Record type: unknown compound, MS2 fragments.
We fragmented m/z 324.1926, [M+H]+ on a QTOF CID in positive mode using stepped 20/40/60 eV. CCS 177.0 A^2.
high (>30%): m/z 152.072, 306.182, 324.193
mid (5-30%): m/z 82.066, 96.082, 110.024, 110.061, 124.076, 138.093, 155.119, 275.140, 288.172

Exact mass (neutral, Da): 323.1845. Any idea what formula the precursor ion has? C16H26N3O4+. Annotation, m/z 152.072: C8H10NO2+. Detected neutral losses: H2O (water) to 306.182, H4O2 (two waters) to 288.172. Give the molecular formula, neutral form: C16H25N3O4. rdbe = 6. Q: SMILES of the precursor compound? CNC(=O)CC1(O)CCCN(C(=O)c2nc(C(C)C)oc2C)C1. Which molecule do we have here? 2-{3-hydroxy-1-[5-methyl-2-(propan-2-yl)-1,3-oxazole-4-carbonyl]piperidin-3-yl}-N-methylacetamide.
